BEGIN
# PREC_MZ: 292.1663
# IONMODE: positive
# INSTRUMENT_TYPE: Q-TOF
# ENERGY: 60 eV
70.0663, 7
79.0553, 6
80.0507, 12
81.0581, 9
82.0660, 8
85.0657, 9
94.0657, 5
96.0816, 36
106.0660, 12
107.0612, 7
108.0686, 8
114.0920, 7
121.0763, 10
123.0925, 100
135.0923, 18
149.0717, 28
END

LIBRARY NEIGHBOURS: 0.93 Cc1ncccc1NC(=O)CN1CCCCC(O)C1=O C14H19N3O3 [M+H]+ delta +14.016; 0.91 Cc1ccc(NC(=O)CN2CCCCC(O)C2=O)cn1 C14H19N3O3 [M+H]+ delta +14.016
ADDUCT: [M+H]+
NEUTRAL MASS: 291.1583
FORMULA: C15H21N3O3
PRECURSOR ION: C15H22N3O3+
FRAGMENTS: 149.0717 C8H9N2O+; 135.0923 C8H11N2+; 123.0925 C7H11N2+; 96.0816 C6H10N+; 80.0507 C5H6N+
SMILES: Cc1ccc(NC(=O)CN2CCCCC(O)C2=O)c(C)n1
